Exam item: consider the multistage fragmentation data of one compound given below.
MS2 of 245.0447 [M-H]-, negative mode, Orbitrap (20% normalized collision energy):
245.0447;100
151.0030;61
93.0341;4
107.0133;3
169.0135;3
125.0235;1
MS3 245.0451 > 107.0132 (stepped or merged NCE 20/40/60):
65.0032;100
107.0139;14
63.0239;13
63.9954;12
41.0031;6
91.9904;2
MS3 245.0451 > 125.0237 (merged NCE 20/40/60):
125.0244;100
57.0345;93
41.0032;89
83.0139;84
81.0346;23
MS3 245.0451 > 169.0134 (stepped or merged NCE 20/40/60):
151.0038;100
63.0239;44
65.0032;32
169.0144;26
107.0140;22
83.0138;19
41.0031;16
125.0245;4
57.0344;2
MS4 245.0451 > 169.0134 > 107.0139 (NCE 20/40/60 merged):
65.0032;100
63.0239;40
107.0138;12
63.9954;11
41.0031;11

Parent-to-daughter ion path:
C13H9O5- -(C7H6O3)-> C6H3O2-
C13H9O5- -(C7H4O2)-> C6H5O3-
Formula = C13H10O5
Np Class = Polyketides > Phloroglucinols
Smiles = O=C(c1ccc(O)cc1)c1c(O)cc(O)cc1O
Name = iriflophenone
Reported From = Iris potaninii, Iris domestica
